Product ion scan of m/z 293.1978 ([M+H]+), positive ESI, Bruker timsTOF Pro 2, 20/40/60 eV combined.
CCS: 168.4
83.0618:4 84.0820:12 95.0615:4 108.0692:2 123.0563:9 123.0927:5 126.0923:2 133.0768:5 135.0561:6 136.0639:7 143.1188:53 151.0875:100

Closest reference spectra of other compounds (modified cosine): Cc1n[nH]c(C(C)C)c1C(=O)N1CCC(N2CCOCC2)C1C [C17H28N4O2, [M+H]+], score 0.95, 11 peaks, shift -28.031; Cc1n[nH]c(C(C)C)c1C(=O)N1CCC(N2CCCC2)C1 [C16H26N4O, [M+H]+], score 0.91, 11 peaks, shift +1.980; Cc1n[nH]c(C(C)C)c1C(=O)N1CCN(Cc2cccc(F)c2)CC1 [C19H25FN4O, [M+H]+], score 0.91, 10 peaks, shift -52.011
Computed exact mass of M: 292.1899
Give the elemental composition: C15H24N4O2
Detected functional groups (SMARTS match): amide; piperidine; pyrazole
Structure, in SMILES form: CC(=O)NC1CCCN(C(=O)c2c(C)n[nH]c2C(C)C)C1
